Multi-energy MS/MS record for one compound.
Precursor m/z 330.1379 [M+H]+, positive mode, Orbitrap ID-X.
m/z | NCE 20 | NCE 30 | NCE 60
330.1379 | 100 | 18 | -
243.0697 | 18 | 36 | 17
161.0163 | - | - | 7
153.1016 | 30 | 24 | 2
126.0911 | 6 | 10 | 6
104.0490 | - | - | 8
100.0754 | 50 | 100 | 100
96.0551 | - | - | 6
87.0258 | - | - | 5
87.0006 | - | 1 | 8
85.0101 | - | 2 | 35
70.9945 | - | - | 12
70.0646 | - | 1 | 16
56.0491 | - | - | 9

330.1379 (C16H20N5OS+) is most intense at low collision energy but is overtaken by 100.0754 (C5H10NO+) at high collision energy.
Formula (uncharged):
C16H19N5OS
Q: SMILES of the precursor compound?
c1ccc(-c2nnc3sc(CCCN4CCOCC4)nn23)cc1
